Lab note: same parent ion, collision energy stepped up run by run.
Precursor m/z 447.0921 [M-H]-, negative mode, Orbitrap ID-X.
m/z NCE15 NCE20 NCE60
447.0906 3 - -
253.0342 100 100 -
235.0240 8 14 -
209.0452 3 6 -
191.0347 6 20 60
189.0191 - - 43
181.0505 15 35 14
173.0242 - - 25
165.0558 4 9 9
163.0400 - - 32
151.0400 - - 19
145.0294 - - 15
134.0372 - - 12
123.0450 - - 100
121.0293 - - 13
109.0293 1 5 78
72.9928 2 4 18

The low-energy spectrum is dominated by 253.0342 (C11H9O7-), the high-energy spectrum by 123.0450 (C7H7O2-).
Dominant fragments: 253.0342 C11H9O7-; 235.0240 C11H7O6-; 191.0347 C10H7O4-; 189.0191 C10H5O4-; 181.0505 C9H9O4-; 173.0242 C10H5O3-; 163.0400 C9H7O3-; 151.0400 C8H7O3-
Molecular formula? C21H20O11
2D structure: COc1ccc(C=CC(=O)OC(C(=O)O)C(O)(Cc2ccc(O)c(O)c2)C(=O)O)cc1O
Name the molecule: Cimicifugic acid B
